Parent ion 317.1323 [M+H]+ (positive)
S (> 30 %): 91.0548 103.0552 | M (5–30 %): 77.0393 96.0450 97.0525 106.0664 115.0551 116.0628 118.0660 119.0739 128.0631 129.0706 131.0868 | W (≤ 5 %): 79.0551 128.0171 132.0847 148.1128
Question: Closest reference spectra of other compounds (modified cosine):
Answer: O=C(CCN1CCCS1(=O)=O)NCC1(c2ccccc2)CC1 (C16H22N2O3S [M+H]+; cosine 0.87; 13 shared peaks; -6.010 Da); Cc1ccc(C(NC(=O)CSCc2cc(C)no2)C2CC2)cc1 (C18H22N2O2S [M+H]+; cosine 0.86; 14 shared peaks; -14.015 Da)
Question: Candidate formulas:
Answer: C17H20N2O2S (+1.5 ppm), C13H20N2O7 (-6.4 ppm), C12H26FO4PS (-7.3 ppm); 52 CHNOPSFCl formulas within 10 ppm
Question: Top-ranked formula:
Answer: C17H20N2O2S
Question: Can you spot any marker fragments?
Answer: 77.0393 = phenyl
Question: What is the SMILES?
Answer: Cc1cc(CSCC(=O)NCC2(c3ccccc3)CC2)on1
Question: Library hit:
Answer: 2-{[(3-methyl-1,2-oxazol-5-yl)methyl]sulfanyl}-N-[(1-phenylcyclopropyl)methyl]acetamide
Question: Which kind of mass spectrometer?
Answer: Bruker timsTOF Pro 2
Question: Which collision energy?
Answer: 60 eV
Question: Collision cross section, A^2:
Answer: 172.1
